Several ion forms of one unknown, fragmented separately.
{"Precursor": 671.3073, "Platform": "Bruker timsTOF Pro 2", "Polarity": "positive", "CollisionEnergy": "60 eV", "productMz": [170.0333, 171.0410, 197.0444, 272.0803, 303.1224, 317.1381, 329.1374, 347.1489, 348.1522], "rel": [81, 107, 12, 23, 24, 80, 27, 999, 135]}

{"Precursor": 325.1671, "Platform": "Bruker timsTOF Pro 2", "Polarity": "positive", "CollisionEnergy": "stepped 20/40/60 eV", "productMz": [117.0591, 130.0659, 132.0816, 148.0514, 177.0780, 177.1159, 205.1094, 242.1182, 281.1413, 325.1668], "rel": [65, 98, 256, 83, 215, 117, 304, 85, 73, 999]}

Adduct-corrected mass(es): 324.1590 from 671.3073 as [2M+Na]+, 324.1598 from 325.1671 as [M+H]+.
Q: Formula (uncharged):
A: C18H20N4O2
Q: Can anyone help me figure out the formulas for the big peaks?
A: from the [2M+Na]+ precursor, 347.1489 C18H20N4NaO2+, 317.1381 C17H18N4NaO+, 170.0333 C7H5N3NaO+
Q: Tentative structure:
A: N1(Cc2cc(=O)n3nccc3[nH]2)CCCOC(c2ccccc2)C1
